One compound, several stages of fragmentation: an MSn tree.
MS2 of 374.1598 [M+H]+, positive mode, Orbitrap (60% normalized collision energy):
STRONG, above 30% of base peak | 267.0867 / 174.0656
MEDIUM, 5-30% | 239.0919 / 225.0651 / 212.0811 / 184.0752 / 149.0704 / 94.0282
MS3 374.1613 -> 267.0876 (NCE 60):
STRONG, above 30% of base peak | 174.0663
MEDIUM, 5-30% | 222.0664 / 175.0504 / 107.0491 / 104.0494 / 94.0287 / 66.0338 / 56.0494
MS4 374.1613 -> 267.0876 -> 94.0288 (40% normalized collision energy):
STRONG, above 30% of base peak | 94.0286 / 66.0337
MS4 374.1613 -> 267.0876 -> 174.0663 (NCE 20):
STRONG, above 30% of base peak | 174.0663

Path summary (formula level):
C21H20N5O2+ -(C7H9N)-> C14H11N4O2+
{"formula": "C21H19N5O2", "smiles": "Cc1ccc2oc(Nc3ncc(C(=O)Nc4ccccc4C)c(C)n3)nc2c1"}
